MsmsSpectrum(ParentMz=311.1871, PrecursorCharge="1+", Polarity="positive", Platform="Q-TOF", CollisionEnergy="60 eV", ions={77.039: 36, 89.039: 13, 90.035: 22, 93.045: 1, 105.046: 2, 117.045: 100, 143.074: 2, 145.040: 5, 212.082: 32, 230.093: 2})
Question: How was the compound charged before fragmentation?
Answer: [M+H]+
Question: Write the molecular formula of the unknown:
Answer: C18H22N4O
Question: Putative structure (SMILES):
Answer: CC1(C)CCC1NC(=O)c1nc(C2CC2)n(-c2ccccc2)n1
Question: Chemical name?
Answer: 5-cyclopropyl-N-(2,2-dimethylcyclobutyl)-1-phenyl-1H-1,2,4-triazole-3-carboxamide
